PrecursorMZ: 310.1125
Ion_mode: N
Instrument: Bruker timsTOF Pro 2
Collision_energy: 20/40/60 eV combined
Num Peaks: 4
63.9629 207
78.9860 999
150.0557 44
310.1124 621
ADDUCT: [M-H]-
NEUTRAL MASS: 311.1191
FORMULA: C15H21NO4S
RDBE: 6
SMILES: COc1cccc(C(=O)NC2CCCCC2S(C)(=O)=O)c1
NAME: N-[(1R,2R)-2-methanesulfonylcyclohexyl]-3-methoxybenzamide
